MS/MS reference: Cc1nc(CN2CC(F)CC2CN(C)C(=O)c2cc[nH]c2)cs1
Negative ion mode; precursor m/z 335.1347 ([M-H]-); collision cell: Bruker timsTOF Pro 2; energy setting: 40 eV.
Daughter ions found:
66.036 <9>, 93.021 <7>, 98.008 <8>, 123.057 <56> <C6H7N2O->, 135.056 <9> <C7H7N2O->, 161.074 <7>, 181.100 <7>, 202.096 <6> <C11H12N3O->,
204.112 <6> <C11H14N3O->, 224.118 <72>, 315.127 <23> <C16H19N4OS->, 335.134 <100> <C16H20FN4OS->
CCS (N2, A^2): 178.4
